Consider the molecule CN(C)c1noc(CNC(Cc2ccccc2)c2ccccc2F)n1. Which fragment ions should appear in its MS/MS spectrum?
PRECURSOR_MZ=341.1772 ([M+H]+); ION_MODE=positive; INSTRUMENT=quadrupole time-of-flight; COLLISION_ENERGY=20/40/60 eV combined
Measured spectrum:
strong (>30%): 179.0861 199.0925
medium (5-30%): 101.0393 103.0549 121.0457 143.0937 178.0784 183.0612 184.0687 197.0763
weak (<5%): 77.0388 114.0671
Collision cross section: 179.1
